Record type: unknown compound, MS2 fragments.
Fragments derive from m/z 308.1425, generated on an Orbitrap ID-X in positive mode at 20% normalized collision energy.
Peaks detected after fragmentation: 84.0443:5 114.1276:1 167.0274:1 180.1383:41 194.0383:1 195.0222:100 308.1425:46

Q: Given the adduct [M+H]+, what is the neutral mass? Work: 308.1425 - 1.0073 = 307.1352 Da.
For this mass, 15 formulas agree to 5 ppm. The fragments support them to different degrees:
C14H23ClFNO3 +0.6 ppm, 100%
C15H21N3O2S -0.7 ppm, 100%
C13H23FNO4P +1.1 ppm, 100%
Candidate C15H21N3O2S preferred (-0.7 ppm, RDBE 7); candidates such as C14H23ClFNO3 achieve the same coverage only with more heteroatom kinds.
Product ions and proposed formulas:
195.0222 C8H7N2O2S+, loss of C7H15N
180.1383 C11H18NO+, loss of C4H4N2OS
84.0443 C4H6NO+, loss of C11H16N2OS
Structural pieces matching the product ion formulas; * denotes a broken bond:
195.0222 *C(=O)CC1CSc2nccc(=O)n21
180.1383 *CC(*)CC(=O)NC1CCCCCC1
The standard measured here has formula C15H21N3O2S and structure O=C(CC1CSc2nccc(=O)n21)NC1CCCCCC1.
